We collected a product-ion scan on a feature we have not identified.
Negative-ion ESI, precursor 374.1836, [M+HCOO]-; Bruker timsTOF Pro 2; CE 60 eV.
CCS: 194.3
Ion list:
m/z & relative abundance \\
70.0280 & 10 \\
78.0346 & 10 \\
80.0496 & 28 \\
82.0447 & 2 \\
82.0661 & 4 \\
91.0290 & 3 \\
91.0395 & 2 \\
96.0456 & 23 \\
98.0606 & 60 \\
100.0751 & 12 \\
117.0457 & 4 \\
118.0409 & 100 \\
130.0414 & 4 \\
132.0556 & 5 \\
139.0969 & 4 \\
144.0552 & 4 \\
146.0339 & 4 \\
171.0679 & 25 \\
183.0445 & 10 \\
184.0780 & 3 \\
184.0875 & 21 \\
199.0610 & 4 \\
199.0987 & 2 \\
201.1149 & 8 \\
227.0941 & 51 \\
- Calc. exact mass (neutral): 329.1852
- Formula, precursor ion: C18H24N5O4-
- Fragmentation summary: 227.0941 C12H11N4O-, 118.0409 C6H4N3-, 98.0606 C5H8NO-
- Assign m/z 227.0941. C12H11N4O-
- What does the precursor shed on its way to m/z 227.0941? C6H13NO3
- Assigned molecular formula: C17H23N5O2
- Ring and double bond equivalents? 9
- functional_groups: alcohol, nitrile, urea, pyridine, piperidine
- Can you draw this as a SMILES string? N#Cc1ccc(N2CCC(NC(=O)N3CCCC(O)C3)CC2)nc1
